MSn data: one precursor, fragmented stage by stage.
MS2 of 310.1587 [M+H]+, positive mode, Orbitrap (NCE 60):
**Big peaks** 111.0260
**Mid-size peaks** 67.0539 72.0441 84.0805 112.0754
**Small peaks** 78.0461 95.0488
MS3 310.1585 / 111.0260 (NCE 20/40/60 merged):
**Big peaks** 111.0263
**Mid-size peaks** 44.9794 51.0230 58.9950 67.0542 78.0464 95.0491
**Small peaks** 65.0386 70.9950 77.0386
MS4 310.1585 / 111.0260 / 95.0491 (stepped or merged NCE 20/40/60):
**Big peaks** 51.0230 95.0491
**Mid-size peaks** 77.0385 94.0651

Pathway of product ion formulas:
C15H24N3O2S+, minus C9H17N3O2 gives C6H7S+
Formula	C15H23N3O2S
Smiles	Cc1ccc(CNC(=O)C2CCN(C(=O)N(C)C)CC2)s1
